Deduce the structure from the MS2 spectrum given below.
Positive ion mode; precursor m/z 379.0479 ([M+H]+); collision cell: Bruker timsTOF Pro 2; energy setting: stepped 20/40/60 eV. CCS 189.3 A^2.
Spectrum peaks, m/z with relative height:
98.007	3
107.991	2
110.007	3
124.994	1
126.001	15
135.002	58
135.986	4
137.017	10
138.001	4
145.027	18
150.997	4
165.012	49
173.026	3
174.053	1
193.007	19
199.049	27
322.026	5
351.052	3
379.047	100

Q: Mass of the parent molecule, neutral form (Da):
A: 378.0398
Q: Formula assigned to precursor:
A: C16H10F3N4O2S+
Q: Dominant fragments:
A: 351.052 C15H10F3N4OS+, 199.049 C9H6F3N2+, 145.027 C7H4F3+, 135.986 C6H2NOS+
Q: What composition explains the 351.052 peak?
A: C15H10F3N4OS+
Q: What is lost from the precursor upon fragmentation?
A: CO (carbon monoxide) to 351.052
Q: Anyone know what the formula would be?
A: C16H9F3N4O2S
Q: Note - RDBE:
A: 13
Q: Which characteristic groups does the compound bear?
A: benzene ring, thiophene, pyrimidine, trifluoromethyl
Q: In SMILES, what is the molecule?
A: c12ncn(Cc3nc(-c4ccc(C(F)(F)F)cc4)no3)c(=O)c1ccs2
